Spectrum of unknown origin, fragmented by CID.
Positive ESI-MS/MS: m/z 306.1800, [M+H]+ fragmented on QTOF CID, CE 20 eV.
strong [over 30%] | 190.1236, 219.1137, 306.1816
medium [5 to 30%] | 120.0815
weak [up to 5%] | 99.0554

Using [M+H]+, the arithmetic 306.1800 - 1.0073 gives 305.1727 Da for M.
17 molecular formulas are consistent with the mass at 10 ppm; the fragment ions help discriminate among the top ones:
C10H24N7O2P -0.6 ppm, 100%
C9H20FN9O2 +1.1 ppm, 100%
C11H24ClN7O -1.2 ppm, 92%
C16H23N3O3 -4.0 ppm, 100%
C12H19N9O +4.8 ppm, 100%
In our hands C16H23N3O3 and C12H19N9O covered the product ions equally; we went with C16H23N3O3 (-4.0 ppm, RDBE 7).
Given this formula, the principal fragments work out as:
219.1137 C12H15N2O2+, loss of morpholine (C4H9NO)
190.1236 C12H16NO+, loss of C4H8N2O2
120.0815 C8H10N+, loss of C8H14N2O3
99.0554 C4H7N2O+, loss of C12H17NO2
Result: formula C16H23N3O3, SMILES C(C(NC(=O)CNC(C)=O)c1ccccc1)N1CCOCC1
Stereoisomers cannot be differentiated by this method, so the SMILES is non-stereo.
